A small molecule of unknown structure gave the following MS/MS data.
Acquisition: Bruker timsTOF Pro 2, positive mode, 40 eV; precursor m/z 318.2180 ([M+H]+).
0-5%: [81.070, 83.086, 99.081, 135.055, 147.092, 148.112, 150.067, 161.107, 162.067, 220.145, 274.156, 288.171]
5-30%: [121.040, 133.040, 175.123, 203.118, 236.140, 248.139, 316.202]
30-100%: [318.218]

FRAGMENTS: 248.139 C13H18N3O2+, 236.140 C12H18N3O2+, 203.118 C12H15N2O+, 175.123 C11H15N2+, 150.067 C7H8N3O+, 133.040 C7H5N2O+, 121.040 C6H5N2O+
FORMULA: C18H27N3O2
GROUPS: amide; aniline nitrogen; pyridine; piperidine
SMILES: CC1CCCN(c2cc(C(=O)NCC3CCOCC3)ccn2)C1
